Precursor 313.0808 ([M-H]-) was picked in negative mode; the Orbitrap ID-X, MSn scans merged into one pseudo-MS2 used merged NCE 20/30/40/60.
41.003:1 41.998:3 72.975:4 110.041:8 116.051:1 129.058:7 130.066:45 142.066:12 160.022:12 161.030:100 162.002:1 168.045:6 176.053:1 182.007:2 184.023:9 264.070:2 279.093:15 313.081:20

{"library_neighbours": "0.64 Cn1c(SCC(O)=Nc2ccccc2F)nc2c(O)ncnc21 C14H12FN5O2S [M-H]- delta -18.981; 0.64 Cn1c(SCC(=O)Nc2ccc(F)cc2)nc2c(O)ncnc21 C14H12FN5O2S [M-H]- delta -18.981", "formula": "C17H15FN2OS", "fragments": "184.023 C8H7FNOS-; 161.030 C9H7NS-; 160.022 C9H6NS-; 130.066 C9H8N-; 110.041 C6H5FN-", "diagnostic_ions": "41.998 = cyanate", "smiles": "Cc1[nH]c2ccccc2c1SCC(=O)Nc1ccc(F)cc1"}
